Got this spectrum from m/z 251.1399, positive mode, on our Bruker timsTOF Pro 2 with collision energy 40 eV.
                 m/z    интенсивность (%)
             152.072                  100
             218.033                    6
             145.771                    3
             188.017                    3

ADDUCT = [M+H-H2O]+
FORMULA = C13H20N2O4
FRAGMENTS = 152.072 C8H10NO2+
SMILES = CC(NC(=O)c1cc(C(C)(C)C)on1)C(C)C(=O)O
